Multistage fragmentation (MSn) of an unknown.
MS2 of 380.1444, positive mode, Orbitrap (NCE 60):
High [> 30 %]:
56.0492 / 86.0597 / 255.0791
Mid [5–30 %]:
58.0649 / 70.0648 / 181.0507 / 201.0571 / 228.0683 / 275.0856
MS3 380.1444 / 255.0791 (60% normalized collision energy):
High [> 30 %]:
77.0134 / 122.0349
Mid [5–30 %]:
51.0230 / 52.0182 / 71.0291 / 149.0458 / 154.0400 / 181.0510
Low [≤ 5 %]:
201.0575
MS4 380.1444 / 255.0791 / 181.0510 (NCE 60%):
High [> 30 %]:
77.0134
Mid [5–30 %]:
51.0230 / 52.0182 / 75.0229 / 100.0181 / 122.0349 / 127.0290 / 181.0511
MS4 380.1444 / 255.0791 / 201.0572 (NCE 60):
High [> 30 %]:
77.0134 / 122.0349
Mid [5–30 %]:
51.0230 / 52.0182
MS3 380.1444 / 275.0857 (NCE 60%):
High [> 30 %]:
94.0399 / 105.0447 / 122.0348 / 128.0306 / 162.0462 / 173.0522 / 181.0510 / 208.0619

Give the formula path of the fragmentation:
C16H17F3N7O+, minus C4H9F2NO gives C12H8FN6+, minus C2H3FN2 gives C10H5N4+
C16H17F3N7O+, minus C4H9F2NO gives C12H8FN6+, minus C2H2N2 gives C10H6FN4+
C16H17F3N7O+, minus C4H8FNO gives C12H9F2N6+
- Adduct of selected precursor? [M+H]+
- Which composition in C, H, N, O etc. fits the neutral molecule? C16H16F3N7O
- Write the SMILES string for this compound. N#Cc1cnc(Nc2cc(NCC3CNCCO3)c(C(F)(F)F)cn2)cn1
